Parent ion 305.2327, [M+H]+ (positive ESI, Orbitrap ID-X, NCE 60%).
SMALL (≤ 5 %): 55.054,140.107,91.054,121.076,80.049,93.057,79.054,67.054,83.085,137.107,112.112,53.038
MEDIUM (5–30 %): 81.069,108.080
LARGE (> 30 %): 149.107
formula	C17H28N4O
smiles	Cc1nc(CNC(=O)C2CCN(C)C(C)C2)c2n1CCCC2
